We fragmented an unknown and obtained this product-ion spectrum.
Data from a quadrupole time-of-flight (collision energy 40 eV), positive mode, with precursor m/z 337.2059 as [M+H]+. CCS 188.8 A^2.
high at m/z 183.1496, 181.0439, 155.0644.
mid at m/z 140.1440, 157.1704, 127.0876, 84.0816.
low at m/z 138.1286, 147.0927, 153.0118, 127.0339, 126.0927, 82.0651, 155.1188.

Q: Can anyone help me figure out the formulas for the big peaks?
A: 183.1496 C10H19N2O+, 181.0439 C8H9N2OS+, 157.1704 C9H21N2+, 155.0644 C7H11N2S+, 140.1440 C9H18N+, 127.0876 C6H11N2O+, 84.0816 C5H10N+
Q: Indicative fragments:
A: 84.0816 = tetrahydropyridinium (piperidine type)
Q: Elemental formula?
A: C17H28N4OS
Q: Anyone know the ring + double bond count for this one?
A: 6
Q: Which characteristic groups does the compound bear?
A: tertiary amine; urea; piperidine; thiazole
Q: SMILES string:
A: CC(C)CN1CCC(NC(=O)Nc2nc3c(s2)CCCC3)CC1
Q: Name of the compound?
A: 1-[1-(2-methylpropyl)piperidin-4-yl]-3-(4,5,6,7-tetrahydro-1,3-benzothiazol-2-yl)urea
